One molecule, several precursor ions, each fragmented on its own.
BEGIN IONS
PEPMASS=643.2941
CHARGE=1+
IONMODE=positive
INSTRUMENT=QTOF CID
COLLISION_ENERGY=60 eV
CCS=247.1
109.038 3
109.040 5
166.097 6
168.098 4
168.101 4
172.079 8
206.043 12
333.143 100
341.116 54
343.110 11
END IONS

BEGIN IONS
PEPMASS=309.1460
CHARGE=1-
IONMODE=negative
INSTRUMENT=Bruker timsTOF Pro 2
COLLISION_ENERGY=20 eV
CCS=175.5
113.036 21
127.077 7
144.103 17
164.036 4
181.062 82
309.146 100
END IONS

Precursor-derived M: 310.1524 from 643.2941 as [2M+Na]+, 310.1533 from 309.1460 as [M-H]-.
{"formula": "C15H22N2O5", "fragments": "from the [2M+Na]+ precursor, 333.143 C15H22N2NaO5+; 206.043 C8H9NNaO4+; 168.101 C9H14NO2+; 109.040 C5H5N2O+; 109.038 C3H6N2NaO+", "smiles": "CC(C)CC(CNC(=O)C(C)NC(=O)c1ccco1)C(=O)O"}
